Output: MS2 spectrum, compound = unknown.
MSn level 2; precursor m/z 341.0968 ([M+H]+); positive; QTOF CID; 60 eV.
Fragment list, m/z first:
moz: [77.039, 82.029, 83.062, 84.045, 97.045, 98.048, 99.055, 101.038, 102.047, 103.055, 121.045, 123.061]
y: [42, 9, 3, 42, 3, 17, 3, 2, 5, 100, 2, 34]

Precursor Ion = C15H18FN2O4S+
Fragments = 123.061 C8H8F+; 84.045 C4H6NO+; 77.039 C6H5+
Diagnostic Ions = 77.039 = phenyl
Formula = C15H17FN2O4S
Groups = amide, benzene ring, aryl fluoride
Smiles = Cc1cc(NC(=O)C(C)S(=O)(=O)C(C)c2ccccc2F)on1
Name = 2-[1-(2-fluorophenyl)ethanesulfonyl]-N-(3-methyl-1,2-oxazol-5-yl)propanamide
